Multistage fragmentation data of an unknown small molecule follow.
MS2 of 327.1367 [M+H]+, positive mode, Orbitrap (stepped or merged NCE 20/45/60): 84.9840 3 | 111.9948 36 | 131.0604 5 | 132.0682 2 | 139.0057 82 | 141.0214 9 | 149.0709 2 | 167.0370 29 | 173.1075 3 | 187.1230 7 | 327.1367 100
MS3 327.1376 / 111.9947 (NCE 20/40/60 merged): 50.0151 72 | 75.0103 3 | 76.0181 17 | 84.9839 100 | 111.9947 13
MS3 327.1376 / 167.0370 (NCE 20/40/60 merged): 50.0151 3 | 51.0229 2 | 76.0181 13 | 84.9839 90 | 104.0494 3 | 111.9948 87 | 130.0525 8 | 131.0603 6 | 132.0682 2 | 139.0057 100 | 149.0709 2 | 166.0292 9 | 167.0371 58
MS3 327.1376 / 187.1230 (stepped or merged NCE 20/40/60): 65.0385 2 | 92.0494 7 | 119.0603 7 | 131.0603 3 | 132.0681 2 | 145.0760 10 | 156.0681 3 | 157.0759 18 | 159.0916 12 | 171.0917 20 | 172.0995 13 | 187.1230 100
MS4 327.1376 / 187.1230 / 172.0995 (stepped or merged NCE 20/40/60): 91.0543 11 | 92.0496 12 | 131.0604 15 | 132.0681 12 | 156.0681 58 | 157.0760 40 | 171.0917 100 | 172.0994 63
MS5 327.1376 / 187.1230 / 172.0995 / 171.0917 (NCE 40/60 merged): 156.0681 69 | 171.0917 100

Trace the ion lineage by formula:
C18H20ClN4+, minus C13H17N3 gives C5H3ClN+
C18H20ClN4+, minus C10H12N2 gives C8H8ClN2+
C18H20ClN4+, minus C6H5ClN2 gives C12H15N2+, minus CH3 gives C11H12N2+, minus H gives C11H11N2+
{"formula": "C18H19ClN4", "smiles": "CC(C)c1nc2ccccc2n1C1CN(c2ccncc2Cl)C1"}
